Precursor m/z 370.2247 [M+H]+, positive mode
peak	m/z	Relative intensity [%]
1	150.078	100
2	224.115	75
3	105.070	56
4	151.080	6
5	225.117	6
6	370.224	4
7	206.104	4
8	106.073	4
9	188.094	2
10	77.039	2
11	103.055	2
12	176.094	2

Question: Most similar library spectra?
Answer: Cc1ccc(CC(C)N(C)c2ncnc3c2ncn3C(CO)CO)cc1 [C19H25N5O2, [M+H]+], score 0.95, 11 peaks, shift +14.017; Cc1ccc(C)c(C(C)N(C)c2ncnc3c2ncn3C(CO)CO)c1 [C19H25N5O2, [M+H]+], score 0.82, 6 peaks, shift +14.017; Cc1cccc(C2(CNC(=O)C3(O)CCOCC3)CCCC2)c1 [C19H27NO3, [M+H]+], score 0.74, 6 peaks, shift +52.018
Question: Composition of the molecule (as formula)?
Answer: C20H27N5O2
Question: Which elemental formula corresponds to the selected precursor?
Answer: C20H28N5O2+
Question: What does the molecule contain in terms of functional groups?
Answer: alcohol; benzene ring; imidazole; pyrimidine
Question: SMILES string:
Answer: CCC(Cc1ccc(C)cc1)N(C)c1ncnc2c1ncn2C(CO)CO
Question: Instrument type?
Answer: Bruker timsTOF Pro 2
Question: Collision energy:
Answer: 40 eV
Question: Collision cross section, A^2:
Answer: 185.9
